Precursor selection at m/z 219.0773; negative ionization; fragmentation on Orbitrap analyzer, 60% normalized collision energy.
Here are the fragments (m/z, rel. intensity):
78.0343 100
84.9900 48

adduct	[M-H]-
candidate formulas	C9H14F2N2S (0.0 ppm), C11H12N2O3 (-1.0 ppm), C6H13ClN6O (+2.9 ppm), C6H12F4N2O2 (+4.9 ppm)
formula	C11H12N2O3
precursor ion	C11H11N2O3-
rdbe	7
smiles	O=C(O)c1cccc(C(=O)N2CCCC2)n1
